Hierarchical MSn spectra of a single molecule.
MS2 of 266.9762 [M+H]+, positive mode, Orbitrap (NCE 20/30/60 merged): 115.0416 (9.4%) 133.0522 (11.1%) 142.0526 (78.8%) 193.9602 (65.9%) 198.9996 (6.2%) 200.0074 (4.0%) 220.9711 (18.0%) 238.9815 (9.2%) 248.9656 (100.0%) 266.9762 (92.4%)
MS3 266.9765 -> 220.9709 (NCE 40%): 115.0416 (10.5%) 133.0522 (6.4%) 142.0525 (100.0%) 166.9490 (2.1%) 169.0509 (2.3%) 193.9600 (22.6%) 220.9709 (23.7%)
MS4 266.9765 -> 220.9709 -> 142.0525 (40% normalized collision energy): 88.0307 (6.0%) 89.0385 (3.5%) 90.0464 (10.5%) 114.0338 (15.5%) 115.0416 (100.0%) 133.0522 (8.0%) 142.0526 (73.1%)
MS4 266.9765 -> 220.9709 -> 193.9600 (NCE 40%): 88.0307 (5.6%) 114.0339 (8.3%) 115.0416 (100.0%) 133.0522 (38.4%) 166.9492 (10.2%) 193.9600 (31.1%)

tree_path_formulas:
C10H8BrN2O2+ -(CH2O2)-> C9H6BrN2+ -(Br)-> C9H6N2+
C10H8BrN2O2+ -(CH2O2)-> C9H6BrN2+ -(CHN)-> C8H5BrN+
Question: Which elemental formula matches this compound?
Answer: C10H7BrN2O2
Question: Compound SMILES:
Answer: O=C(O)c1cccc(-n2cc(Br)cn2)c1
